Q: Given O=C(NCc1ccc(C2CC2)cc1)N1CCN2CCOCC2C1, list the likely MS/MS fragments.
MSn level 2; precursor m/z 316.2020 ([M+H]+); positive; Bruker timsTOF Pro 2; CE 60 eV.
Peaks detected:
S (>30%): m/z 91.055 [C7H7+] 100.076 [C5H10NO+] 116.063 [C9H8+] 131.087 [C10H11+] 143.119 [C7H15N2O+]
M (5-30%): m/z 70.067 [C4H8N+] 86.061 [C4H8NO+] 97.076 [C5H9N2+] 98.061 [C5H8NO+] 99.092 [C5H11N2+] 112.076 [C6H10NO+] 115.055 [C9H7+] 128.062 [C10H8+] 129.070 [C10H9+] 141.103 [C7H13N2O+]
W (<5%): m/z 114.092 [C6H12NO+]
